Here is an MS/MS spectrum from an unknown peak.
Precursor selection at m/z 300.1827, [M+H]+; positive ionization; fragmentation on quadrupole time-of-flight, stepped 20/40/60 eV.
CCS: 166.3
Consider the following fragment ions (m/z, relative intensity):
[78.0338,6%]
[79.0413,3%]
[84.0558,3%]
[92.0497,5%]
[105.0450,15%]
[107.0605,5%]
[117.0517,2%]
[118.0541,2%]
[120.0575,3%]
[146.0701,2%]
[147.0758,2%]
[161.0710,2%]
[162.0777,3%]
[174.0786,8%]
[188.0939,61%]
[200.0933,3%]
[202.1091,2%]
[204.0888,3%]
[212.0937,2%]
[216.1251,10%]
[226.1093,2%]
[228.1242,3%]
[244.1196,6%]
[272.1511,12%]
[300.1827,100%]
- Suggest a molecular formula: C16H21N5O
- Resolved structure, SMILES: CCn1c(-c2ccccn2)nnc1N1CCOCC2(CC2)C1
